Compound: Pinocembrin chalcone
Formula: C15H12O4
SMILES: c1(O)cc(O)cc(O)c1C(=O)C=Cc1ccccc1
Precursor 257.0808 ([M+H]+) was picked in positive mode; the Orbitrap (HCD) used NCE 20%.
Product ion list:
peaks <- data.frame(mz_array = c(131.0491, 151.0391, 153.0182, 173.0599, 257.0810),
  intensity_array = c(36, 2, 42, 3, 100),
  annotation = c("C9H7O+", "C8H7O3+", "C7H5O4+", NA, "C15H13O4+"))
